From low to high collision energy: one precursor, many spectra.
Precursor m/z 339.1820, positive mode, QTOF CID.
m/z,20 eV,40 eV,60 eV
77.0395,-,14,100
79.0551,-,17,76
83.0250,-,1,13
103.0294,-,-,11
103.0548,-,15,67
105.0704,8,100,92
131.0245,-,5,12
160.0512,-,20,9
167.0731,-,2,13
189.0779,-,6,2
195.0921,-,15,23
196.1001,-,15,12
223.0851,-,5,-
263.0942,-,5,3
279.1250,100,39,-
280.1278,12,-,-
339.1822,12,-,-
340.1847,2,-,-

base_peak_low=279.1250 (C16H15N4O+); base_peak_high=77.0395 (C6H5+)
Q: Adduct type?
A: [M+H]+
Q: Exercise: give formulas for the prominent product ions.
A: 279.1250 C16H15N4O+; 196.1001 C13H12N2+; 195.0921 C13H11N2+; 167.0731 C12H9N+; 160.0512 C8H6N3O+; 131.0245 C7H3N2O+; 105.0704 C8H9+; 103.0548 C8H7+
Q: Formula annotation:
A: C19H22N4O2
Q: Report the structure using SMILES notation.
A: Cc1noc(-c2ccnc(NCc3cccc(COC(C)C)c3)c2)n1
